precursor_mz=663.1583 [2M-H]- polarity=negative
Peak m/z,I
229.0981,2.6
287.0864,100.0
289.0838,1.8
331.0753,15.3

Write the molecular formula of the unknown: C16H16N2O4S
Structure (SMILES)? O=C(O)c1csc(-c2cccc(CNC(=O)C3CCOC3)c2)n1
Instrument: Bruker timsTOF Pro 2
CE: 40 eV
Collision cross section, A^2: 259.3
